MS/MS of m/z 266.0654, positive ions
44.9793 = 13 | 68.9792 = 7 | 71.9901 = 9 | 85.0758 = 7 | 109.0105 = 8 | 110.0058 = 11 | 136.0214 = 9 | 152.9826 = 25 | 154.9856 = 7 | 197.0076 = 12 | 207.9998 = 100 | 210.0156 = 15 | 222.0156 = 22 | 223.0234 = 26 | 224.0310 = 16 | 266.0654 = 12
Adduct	[M]+
Neutral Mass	266.0660
Formula	C11H14N4S2
Fragments	223.0234 C9H9N3S2+, 222.0156 C9H8N3S2+, 207.9998 C8H6N3S2+
Groups	secondary amine; thioether; piperazine; thiophene
Smiles	c1csc(C2=NN=C(N3CCNCC3)SC2)c1
Name	ZERENEX ZXG007313
Instrument	Orbitrap ID-X, MSn scans merged into one pseudo-MS2
Collision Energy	NCE 20/30/40/60 merged
